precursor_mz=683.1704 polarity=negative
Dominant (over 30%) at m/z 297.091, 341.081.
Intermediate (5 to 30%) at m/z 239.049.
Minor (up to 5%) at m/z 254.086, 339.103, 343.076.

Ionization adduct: [2M-H]-. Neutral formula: C14H18N2O6S. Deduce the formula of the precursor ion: C28H35N4O12S2-. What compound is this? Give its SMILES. Cc1cc(C(N)=O)cc(S(=O)(=O)N2CCOCC2CC(=O)O)c1. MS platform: Bruker timsTOF Pro 2. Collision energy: stepped 20/40/60 eV. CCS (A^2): 233.5.
